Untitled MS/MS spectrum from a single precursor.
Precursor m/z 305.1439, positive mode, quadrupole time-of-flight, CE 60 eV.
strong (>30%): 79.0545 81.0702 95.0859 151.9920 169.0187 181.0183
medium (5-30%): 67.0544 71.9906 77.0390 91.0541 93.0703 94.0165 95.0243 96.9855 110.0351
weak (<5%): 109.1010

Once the [M+H]+ adduct is accounted for, M = 305.1439 - 1.0073 = 304.1366 Da.
Filtering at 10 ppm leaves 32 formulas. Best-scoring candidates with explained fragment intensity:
C13H25N2O2PS -2.7 ppm, 98%
C15H20N4OS +2.8 ppm, 100%
C14H22ClFN2O2 +4.1 ppm, 96%
C13H22FN2O3P +4.7 ppm, 96%
Going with C15H20N4OS here - most fragments fit it, +2.8 ppm off, RDBE 8.
Product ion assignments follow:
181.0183 C6H5N4OS+, loss of C9H16
169.0187 C5H5N4OS+, loss of C10H16
151.9920 C5H2N3OS+, loss of C10H19N
96.9855 C3HN2S+, loss of C12H20N2O
95.0859 C7H11+, loss of C8H10N4OS
93.0703 C7H9+, loss of C8H12N4OS
81.0702 C6H9+, loss of C9H12N4OS
79.0545 C6H7+, loss of C9H14N4OS
77.0390 C6H5+, loss of C9H16N4OS
Possible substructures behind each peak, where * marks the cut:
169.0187 *N(*)c1nnc(-c2ccon2)s1
151.9920 *c1nnc(-c2ccon2)s1
81.0702 *C1(*)CCCCC1
79.0545 *C1(*)CCCCC1
Spectrum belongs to 2-[5-(1,2-oxazol-3-yl)-1,3,4-thiadiazol-2-yl]-2-azaspiro[5.5]undecane (C15H20N4OS); structure given as c1cc(-c2nnc(N3CCCC4(CCCCC4)C3)s2)no1.
